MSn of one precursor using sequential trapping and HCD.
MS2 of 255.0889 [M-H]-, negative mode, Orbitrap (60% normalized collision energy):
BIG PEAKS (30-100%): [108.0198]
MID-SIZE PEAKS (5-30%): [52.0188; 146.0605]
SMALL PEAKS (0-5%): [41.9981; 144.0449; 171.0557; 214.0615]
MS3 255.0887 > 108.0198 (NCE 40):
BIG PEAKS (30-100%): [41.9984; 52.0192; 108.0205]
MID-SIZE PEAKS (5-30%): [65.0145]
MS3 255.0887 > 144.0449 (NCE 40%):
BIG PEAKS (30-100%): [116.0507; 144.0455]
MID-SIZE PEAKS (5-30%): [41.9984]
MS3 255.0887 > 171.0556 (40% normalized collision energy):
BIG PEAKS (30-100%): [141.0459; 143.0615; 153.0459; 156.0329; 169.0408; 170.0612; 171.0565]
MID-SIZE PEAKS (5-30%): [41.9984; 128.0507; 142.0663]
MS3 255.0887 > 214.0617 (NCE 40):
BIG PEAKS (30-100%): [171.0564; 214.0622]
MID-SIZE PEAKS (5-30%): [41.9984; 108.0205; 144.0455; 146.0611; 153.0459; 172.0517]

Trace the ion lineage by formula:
C13H11N4O2- -(C9H9NO)-> C4H2N3O-
C13H11N4O2- -(C4H5N3O)-> C9H6NO-
C13H11N4O2- -(C3H4N2O)-> C10H7N2O-
C13H11N4O2- -(C2H3N)-> C11H8N3O2-
FORMULA: C13H12N4O2
SMILES: O=C1CCc2cc(C(=O)Nc3ccn[nH]3)ccc2N1
